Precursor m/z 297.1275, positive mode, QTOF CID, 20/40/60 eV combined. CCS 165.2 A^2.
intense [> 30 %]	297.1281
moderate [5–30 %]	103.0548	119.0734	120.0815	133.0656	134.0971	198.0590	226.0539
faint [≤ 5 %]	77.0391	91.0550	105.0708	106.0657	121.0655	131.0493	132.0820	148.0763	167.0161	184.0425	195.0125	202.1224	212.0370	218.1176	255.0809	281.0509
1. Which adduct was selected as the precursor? [M+H-H2O]+
2. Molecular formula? C14H22N2O4S
3. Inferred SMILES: CNS(=O)(=O)c1ccc(CCC(=O)NCC(C)CO)cc1
